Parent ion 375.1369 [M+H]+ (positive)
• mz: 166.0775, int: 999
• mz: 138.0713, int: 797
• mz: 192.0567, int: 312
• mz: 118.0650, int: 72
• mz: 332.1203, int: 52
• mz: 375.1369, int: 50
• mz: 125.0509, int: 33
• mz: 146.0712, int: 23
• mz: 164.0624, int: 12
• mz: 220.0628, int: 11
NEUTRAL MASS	374.1303
CANDIDATE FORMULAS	C17H16F2N6O2 (-1.8 ppm), C11H24ClFN6O3S (-1.8 ppm), C12H25ClFN4O4P (+2.7 ppm), C12H22N8O2S2 (-2.9 ppm), C12H19F5N6S (-4.2 ppm); 60 CHNOPSFCl formulas within 5 ppm
FORMULA	C17H16F2N6O2
FRAGMENTS	138.0713 C8H9FN+, 125.0509 C6H6FN2+, 118.0650 C8H8N+
SMILES	O=C(NCC(O)c1ccc(F)cc1)Nc1ccc(F)c(-n2nnnc2C)c1
INSTRUMENT	Orbitrap ID-X
COLLISION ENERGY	NCE 20%
